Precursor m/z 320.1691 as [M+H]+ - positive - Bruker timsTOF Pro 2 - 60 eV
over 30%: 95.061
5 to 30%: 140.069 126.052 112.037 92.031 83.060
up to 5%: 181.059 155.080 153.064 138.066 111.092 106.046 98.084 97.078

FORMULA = C13H20F3N5O
PRECURSOR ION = C13H21F3N5O+
FRAGMENTS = 126.052 C4H7F3N+, 112.037 C3H5F3N+, 95.061 C5H7N2+, 92.031 C3H4F2N+, 83.060 C4H7N2+
GROUPS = tertiary amine, urea, pyrazole, trifluoromethyl
SMILES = Cn1cc(CNC(=O)N2CCCN(CC(F)(F)F)CC2)cn1
